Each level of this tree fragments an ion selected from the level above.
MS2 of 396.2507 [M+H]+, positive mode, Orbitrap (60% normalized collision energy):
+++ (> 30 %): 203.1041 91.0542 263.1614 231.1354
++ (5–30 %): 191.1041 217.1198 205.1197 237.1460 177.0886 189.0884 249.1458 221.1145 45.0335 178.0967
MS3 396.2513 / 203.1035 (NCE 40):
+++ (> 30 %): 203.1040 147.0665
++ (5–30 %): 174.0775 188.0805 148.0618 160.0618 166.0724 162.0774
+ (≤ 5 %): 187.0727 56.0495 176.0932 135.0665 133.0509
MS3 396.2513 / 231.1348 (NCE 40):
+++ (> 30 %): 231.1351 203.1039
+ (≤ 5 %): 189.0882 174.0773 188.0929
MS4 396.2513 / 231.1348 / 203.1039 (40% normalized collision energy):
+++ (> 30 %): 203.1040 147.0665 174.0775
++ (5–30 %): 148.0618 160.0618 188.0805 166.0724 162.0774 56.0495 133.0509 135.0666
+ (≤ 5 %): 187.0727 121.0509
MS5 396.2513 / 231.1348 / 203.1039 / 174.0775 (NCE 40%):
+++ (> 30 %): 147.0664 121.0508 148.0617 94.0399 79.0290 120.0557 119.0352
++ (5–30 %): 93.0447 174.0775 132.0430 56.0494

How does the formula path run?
C21H30N7O+, minus C12H19NO gives C9H11N6+
C21H30N7O+, minus C10H15NO gives C11H15N6+, minus C2H4 gives C9H11N6+, minus CH3N gives C8H8N5+
{"formula": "C21H29N7O", "smiles": "COCCCNc1nc(N2CCN(Cc3ccccc3)CC2)nc2c1cnn2C"}
